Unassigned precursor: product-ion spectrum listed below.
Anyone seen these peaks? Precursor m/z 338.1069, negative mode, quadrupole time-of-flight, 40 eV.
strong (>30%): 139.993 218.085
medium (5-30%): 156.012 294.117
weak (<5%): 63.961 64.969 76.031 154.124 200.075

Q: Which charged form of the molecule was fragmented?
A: [M-H]-
Q: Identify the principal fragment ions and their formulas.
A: 294.117 C15H20NO3S-, 218.085 C9H16NO3S-, 200.075 C9H14NO2S-, 156.012 C6H6NO2S-, 139.993 C6H4O2S-, 76.031 C6H4-
Q: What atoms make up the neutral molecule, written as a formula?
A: C16H21NO5S
Q: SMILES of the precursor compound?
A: O=C(O)c1ccc(S(=O)(=O)NC(C2CC2)C2CCCCO2)cc1
